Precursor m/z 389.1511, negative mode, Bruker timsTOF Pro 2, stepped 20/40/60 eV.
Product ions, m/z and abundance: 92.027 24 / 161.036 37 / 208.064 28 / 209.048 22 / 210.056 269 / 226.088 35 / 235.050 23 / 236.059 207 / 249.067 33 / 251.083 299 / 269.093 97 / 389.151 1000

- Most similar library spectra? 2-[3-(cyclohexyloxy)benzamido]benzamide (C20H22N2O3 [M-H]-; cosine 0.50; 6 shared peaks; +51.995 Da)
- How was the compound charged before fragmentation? [M-H]-
- Formulas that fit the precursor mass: C12H27FN4O7S (-0.2 ppm), C14H24FN6O4P (+0.8 ppm), C23H22N2O4 (+1.1 ppm), C11H22F4N8OS (+2.7 ppm); 123 CHNOPSFCl formulas within 10 ppm
- Proposed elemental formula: C23H22N2O4
- Ring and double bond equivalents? 14
- Elucidated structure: C(=O)(Nc1ccccc1C(=O)NCCc1ccc(O)cc1)c1ccc(OC)cc1
- Name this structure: N-(2-{[2-(4-hydroxyphenyl)ethyl]carbamoyl}phenyl)-4-methoxybenzamide
